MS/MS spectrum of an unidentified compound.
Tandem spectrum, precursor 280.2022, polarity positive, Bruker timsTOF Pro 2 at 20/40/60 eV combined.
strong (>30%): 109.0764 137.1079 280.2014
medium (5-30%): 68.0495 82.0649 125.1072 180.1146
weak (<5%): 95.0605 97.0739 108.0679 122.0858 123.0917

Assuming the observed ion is [M+H]+, M is 280.2022 - 1.0073 = 279.1949 Da.
My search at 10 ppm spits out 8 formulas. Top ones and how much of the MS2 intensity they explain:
C15H25N3O2 +0.9 ppm, 99%
C13H30NO3P -5.0 ppm, 59%
C8H22FN9O +6.4 ppm, 65%
With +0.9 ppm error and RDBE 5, C15H25N3O2 fits the fragments better than the alternatives.
Main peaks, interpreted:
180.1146 C9H14N3O+, loss of C6H12O
137.1079 C8H13N2+, loss of C7H13NO2
125.1072 C7H13N2+, loss of C8H13NO2
109.0764 C6H9N2+, loss of C9H17NO2
82.0649 C5H8N+, loss of C10H18N2O2
68.0495 C4H6N+, loss of C11H20N2O2
Which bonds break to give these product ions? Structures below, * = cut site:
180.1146 *C(=O)NCc1c(C)nn(CC)c1C
137.1079 *Cc1c(C)nn(CC)c1C
125.1072 *c1c(C)nn(CC)c1C
Answer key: 2-cyclobutyl-N-[(1-ethyl-3,5-dimethyl-1H-pyrazol-4-yl)methyl]-2-hydroxypropanamide (C15H25N3O2); SMILES CCn1nc(C)c(CNC(=O)C(C)(O)C2CCC2)c1C
